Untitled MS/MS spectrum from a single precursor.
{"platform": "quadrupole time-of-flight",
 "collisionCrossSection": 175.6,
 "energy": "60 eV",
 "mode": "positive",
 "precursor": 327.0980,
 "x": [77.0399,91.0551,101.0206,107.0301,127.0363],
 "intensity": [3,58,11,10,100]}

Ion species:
[M+H]+
Neutral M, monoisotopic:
326.0901
For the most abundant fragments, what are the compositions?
127.0363 C7H5F2+
Q: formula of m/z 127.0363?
C7H5F2+
Suggest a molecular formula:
C15H16F2N2O2S
Number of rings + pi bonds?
8
Detected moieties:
secondary amine, sulfonamide, benzene ring, aryl fluoride
Annotated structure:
CNS(=O)(=O)c1cccc(CNCc2c(F)cccc2F)c1
